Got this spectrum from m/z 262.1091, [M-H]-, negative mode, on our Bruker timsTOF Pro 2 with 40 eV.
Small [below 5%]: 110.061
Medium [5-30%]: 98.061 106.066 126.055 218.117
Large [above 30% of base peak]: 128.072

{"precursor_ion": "C14H16NO4-", "fragments": "218.117 C13H16NO2-; 128.072 C6H10NO2-; 126.055 C6H8NO2-; 106.066 C7H8N-; 98.061 C5H8NO-", "formula": "C14H17NO4", "smiles": "Cc1ccc(C(=O)O)cc1NC(=O)CC1CCOC1"}
